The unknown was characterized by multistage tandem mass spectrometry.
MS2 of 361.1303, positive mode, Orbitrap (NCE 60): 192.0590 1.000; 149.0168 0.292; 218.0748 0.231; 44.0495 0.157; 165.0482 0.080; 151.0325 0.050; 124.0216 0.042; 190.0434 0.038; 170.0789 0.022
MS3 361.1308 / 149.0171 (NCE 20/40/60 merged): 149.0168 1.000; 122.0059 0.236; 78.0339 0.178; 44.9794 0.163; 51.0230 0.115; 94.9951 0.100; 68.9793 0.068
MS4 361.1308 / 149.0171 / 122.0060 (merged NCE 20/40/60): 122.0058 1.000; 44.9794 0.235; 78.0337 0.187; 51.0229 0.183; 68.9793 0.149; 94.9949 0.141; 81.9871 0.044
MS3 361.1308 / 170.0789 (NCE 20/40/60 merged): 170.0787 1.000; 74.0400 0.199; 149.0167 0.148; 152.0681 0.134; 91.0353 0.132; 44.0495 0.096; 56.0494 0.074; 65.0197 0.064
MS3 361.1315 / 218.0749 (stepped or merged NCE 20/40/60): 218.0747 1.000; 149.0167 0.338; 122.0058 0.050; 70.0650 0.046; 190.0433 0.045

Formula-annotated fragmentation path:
C15H20F3N4OS+, minus C8H15F3N2O gives C7H5N2S+, minus CHN gives C6H4NS+
C15H20F3N4OS+, minus C9H9N3S gives C6H11F3NO+
C15H20F3N4OS+, minus C4H8F3NO gives C11H12N3S+
{"adduct": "[M+H]+", "formula": "C15H19F3N4OS", "smiles": "Cc1cc2c(N3CCN(CC(C)(O)C(F)(F)F)CC3)ncnc2s1"}
